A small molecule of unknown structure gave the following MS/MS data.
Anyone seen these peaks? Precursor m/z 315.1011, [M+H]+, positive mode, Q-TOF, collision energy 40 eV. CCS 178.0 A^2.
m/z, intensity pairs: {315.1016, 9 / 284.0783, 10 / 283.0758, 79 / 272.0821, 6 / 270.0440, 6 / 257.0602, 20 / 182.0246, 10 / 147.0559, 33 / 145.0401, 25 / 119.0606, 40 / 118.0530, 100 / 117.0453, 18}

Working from [M+H]+: M = 315.1011 - 1.0073 = 314.0938 Da.
Elemental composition C16H15ClN4O (+1.2 ppm, RDBE 11), picked from 65 formulas within 10 ppm.
So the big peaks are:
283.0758 C15H12ClN4+, loss of CH4O
147.0559 C8H7N2O+, loss of C8H9ClN2
145.0401 C8H5N2O+, loss of C8H11ClN2
119.0606 C7H7N2+, loss of C9H9ClN2O
118.0530 C7H6N2+, loss of C9H10ClN2O
Confirmed: CN(C)c1ccc(Cl)cc1NC(=O)c1ccc2nccn2c1 (C16H15ClN4O).
